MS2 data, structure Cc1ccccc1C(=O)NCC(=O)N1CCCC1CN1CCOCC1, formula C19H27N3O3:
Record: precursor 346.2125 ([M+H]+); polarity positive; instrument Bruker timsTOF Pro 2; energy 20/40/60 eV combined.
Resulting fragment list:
big peaks, above 30% of base peak: m/z 91.054 [C7H7+] / 119.049 [C8H7O+] / 259.145 [C15H19N2O2+] / 346.213 [C19H28N3O3+]
mid-size peaks, 5-30%: m/z 84.081 [C5H10N+] / 112.076 [C6H10NO+] / 140.095 [C7H12N2O+] / 171.150 [C9H19N2O+]
small peaks, below 5%: m/z 211.145 [C11H19N2O2+]
